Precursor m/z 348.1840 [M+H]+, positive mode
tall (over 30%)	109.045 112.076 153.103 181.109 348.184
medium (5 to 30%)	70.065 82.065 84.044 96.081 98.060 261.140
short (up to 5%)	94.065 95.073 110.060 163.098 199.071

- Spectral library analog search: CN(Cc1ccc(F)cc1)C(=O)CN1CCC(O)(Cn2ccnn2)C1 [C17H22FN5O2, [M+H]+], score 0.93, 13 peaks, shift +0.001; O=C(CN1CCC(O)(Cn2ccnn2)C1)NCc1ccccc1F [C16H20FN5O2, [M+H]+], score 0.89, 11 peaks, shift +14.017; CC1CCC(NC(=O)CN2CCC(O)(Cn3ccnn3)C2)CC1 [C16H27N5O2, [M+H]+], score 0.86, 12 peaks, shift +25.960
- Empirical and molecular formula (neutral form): C17H22FN5O2
- Assigned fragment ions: 153.103 C8H13N2O+, 112.076 C6H10NO+, 109.045 C7H6F+
- Moieties: amide; alcohol; tertiary amine; benzene ring; pyrrolidine; aryl fluoride
- Candidate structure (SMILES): C(=O)(CN1CCC(O)(Cn2ccnn2)C1)N(C)Cc1ccccc1F
- Instrument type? Bruker timsTOF Pro 2
- Which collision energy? stepped 20/40/60 eV
- Collision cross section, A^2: 183.4
